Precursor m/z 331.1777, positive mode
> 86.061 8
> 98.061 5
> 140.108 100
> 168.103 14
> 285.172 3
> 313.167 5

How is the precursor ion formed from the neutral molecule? [M+H]+
Mass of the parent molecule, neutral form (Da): 330.1692
Neutral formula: C17H22N4O3
Determine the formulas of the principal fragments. 313.167 C17H21N4O2+; 168.103 C9H14NO2+; 140.108 C8H14NO+; 98.061 C5H8NO+; 86.061 C4H8NO+
What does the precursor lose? H2O (water) to 313.167
What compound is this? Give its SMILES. Cc1ccc(-c2cc(NC(=O)C(C(C)C)N3CCCC3=O)[nH]n2)o1
Which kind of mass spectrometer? Bruker timsTOF Pro 2
Collision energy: 20/40/60 eV combined
CCS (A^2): 184.3
